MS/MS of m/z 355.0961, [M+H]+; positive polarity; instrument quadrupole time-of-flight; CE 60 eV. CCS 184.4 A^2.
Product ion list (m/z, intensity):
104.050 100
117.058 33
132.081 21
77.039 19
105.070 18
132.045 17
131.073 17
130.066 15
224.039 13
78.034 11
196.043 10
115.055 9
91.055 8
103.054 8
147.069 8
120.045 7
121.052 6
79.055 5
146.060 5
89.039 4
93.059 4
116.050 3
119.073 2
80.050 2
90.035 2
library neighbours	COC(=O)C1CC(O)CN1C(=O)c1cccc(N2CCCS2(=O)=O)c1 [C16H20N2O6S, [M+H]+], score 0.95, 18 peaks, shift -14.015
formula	C15H18N2O6S
rdbe	8
groups	carboxylic acid; amide; aniline nitrogen; sulfonamide; benzene ring; morpholine
smiles	C(=O)(c1cccc(N2CCCS2(=O)=O)c1)N1CCOCC1C(=O)O
